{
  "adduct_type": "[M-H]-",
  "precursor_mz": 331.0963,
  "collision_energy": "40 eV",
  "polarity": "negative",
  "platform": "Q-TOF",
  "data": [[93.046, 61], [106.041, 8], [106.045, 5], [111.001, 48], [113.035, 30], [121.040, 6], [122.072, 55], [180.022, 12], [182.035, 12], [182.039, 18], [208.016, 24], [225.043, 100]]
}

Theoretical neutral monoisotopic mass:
332.1040
Best-matching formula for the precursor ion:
C16H16ClN4O2-
Annotate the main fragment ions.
225.043 C10H10ClN2O2-, 182.039 C9H9ClNO-, 180.022 C9H7ClNO-, 122.072 C6H8N3-, 113.035 C4H5N2O2-, 111.001 C6H4Cl-, 106.041 C5H4N3-, 93.046 C5H5N2-
Write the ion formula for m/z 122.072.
C6H8N3-
Which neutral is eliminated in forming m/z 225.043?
C6H6N2
From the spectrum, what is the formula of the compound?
C16H17ClN4O2
Degree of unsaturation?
10
functional_groups:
amide; benzene ring; pyrazole; aryl chloride
Best-matching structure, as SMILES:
CC(NC(=O)c1ccc(Cl)cc1)C(=O)N1CCc2[nH]ncc2C1
